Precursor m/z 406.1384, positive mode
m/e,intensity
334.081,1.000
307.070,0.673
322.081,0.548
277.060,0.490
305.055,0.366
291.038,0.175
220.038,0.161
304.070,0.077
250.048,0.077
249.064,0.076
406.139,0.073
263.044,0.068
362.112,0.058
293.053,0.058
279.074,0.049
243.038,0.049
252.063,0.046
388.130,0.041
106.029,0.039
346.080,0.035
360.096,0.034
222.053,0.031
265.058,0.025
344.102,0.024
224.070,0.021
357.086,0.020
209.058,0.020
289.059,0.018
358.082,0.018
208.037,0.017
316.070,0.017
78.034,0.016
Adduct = [M+H]+
Formula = C20H18F3N3O3
Smiles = Cc1noc2nc(-c3cccc(C(F)(F)F)c3)cc(C(=O)N3CC(C(C)O)C3)c12
Instrument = Bruker timsTOF Pro 2
Collision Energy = 40 eV
Ccs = 195.4
